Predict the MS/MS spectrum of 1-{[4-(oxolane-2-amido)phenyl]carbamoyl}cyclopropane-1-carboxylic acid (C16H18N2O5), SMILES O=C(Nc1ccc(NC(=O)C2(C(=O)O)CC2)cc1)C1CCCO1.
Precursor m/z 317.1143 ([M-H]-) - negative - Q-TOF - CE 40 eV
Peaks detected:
205.0985 : 1.00, 273.1255 : 0.27, 175.0878 : 0.23, 231.0779 : 0.06, 162.0918 : 0.06, 174.0794 : 0.05, 133.0403 : 0.04, 132.0813 : 0.03, 106.0539 : 0.02, 204.0896 : 0.02, 159.0560 : 0.02, 271.1097 : 0.02, 147.0558 : 0.02
Collision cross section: 187.5
